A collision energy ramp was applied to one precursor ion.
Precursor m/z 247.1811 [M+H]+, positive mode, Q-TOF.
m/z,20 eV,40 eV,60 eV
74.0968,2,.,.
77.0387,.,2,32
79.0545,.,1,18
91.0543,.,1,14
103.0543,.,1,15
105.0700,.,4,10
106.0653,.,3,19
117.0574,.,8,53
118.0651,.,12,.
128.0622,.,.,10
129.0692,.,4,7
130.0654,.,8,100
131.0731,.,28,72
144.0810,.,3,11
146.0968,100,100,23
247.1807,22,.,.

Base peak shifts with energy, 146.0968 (C10H12N+) first, then 130.0654 (C9H8N+) at the top of the ramp.
Question: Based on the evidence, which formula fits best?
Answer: C15H22N2O
Question: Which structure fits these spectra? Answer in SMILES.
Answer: CCC(C)NC(=O)C1CC(C)Nc2ccccc21
